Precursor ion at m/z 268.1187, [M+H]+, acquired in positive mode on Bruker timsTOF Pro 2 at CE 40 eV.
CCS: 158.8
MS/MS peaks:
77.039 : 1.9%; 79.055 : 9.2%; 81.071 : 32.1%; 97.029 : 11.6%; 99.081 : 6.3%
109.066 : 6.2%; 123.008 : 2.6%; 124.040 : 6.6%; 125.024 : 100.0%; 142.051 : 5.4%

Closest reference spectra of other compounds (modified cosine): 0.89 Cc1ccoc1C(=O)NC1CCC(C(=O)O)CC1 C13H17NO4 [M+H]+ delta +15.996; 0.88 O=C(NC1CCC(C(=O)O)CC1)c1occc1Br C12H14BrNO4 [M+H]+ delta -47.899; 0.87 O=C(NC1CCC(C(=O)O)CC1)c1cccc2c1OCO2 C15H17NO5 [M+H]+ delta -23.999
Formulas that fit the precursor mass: C9H13F4N5 (+2.7 ppm), C13H17NO5 (+2.8 ppm), C14H18FNOS (+7.9 ppm), C10H21NO5S (-9.8 ppm); 15 CHNOPSFCl formulas within 10 ppm
Top-ranked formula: C13H17NO5
Structure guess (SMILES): O=C(O)c1occc1CNC(=O)C1(O)CCCCC1
